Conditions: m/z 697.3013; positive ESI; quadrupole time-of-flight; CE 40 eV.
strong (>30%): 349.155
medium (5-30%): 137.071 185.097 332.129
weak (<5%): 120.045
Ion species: [2M+H]+. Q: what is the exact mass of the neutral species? 348.1474. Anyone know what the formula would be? C21H20N2O3. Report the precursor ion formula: C42H41N4O6+. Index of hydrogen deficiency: 13. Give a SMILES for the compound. COc1ccc2cc(C(C)C(=O)Nc3ccc(C(N)=O)cc3)ccc2c1.
